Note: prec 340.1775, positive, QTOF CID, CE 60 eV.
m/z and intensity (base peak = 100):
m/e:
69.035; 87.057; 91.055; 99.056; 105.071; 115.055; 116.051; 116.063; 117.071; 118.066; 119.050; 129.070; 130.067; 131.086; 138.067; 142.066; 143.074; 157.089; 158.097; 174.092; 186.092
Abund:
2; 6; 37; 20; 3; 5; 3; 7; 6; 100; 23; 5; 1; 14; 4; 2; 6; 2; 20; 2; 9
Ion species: [M+H]+
Formulas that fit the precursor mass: C18H21N5O2 (+2.1 ppm), C14H26FNO7 (+2.6 ppm), C14H29NO6S (-3.9 ppm), C13H27FN3O4P (-6.2 ppm); 33 CHNOPSFCl formulas within 10 ppm
State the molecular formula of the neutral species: C18H21N5O2
Determine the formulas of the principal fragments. 186.092 C12H12NO+, 158.097 C11H12N+, 143.074 C10H9N+, 138.067 C6H8N3O+, 118.066 C8H8N+, 99.056 C4H7N2O+, 91.055 C7H7+, 87.057 C3H7N2O+
RDBE: 11
Candidate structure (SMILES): Cc1ccc(-c2nc(CCNC(=O)NCCn3ccnc3)co2)cc1
